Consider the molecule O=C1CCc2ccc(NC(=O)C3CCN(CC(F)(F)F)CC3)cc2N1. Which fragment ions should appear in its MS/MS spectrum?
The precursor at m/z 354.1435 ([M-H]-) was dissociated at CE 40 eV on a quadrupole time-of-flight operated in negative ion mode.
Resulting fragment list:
```
334.138/1.00
161.072/0.78
187.052/0.71
354.144/0.71
284.141/0.28
314.132/0.27
119.061/0.20
256.146/0.19
294.126/0.12
312.132/0.06
```
